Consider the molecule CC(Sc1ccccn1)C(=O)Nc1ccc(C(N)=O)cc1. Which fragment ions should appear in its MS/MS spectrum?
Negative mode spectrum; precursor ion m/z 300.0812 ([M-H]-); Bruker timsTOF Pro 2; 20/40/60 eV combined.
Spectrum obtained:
300.0810 9 C15H14N3O2S-
212.0833 71
194.0716 4
169.0762 7
167.0590 2
152.0179 50 C7H6NOS-
135.0542 3
134.0064 9 C7H4NS-
110.0077 100 C5H4NS-
109.0118 9 C6H5S-
92.0508 3 C6H6N-
Ion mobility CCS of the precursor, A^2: 174.5
